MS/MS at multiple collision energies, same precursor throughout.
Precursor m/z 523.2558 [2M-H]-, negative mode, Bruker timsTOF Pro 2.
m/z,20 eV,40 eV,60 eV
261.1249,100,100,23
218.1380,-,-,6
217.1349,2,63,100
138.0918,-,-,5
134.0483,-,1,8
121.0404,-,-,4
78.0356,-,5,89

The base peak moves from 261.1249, C14H17N2O3-, at the lowest energy to 217.1349, C13H17N2O-, at the highest.
Assign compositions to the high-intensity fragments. 261.1249 C14H17N2O3-; 217.1349 C13H17N2O-; 78.0356 C5H4N-. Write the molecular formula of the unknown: C14H18N2O3. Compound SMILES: O=C(O)CC1CCCN(C(=O)c2ccncc2)CC1.
